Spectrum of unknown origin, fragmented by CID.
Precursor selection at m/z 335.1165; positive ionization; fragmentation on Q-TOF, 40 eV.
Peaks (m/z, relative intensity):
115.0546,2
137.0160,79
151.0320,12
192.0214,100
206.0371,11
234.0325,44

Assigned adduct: [M+H]+. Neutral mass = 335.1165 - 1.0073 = 334.1092 Da.
Candidate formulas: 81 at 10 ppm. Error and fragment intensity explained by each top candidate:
C12H16F2N4O5 +1.0 ppm, 100%
C15H18N4O3S -2.2 ppm, 100%
C17H19ClN2O3 +2.4 ppm, 100%
The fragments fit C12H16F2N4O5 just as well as C17H19ClN2O3, but the true formula is C17H19ClN2O3 (+2.4 ppm, RDBE 9).
Annotated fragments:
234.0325 C12H9ClNO2+, loss of C5H11NO
206.0371 C11H9ClNO+, loss of C6H11NO2
192.0214 C10H7ClNO+, loss of C7H13NO2
Substructures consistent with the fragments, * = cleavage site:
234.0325 *C(=O)CCc1ncc(-c2ccccc2Cl)o1
206.0371 *CCc1ncc(-c2ccccc2Cl)o1
192.0214 *Cc1ncc(-c2ccccc2Cl)o1
So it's O=C(CCc1ncc(-c2ccccc2Cl)o1)NCC1CCCO1, which fits C17H19ClN2O3.
